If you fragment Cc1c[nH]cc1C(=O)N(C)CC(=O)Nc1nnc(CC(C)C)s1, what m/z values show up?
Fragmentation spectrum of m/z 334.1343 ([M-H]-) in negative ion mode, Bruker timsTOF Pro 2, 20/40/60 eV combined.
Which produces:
mass/charge INTENSITY   Ion
===================================
68.002      3
112.052     50
127.063     8
193.109     2
227.097     100         C9H15N4OS-
334.135     17          C15H20N5O2S-
